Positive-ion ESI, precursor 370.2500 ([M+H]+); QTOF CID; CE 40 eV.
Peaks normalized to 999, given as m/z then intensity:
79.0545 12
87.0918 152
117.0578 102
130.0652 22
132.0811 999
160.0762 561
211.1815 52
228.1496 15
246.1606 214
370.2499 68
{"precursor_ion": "C22H32N3O2+", "formula": "C22H31N3O2", "smiles": "O=C(CCC1CCCC1)N1CCN(C(=O)C2CCCc3cccnc32)CC1"}
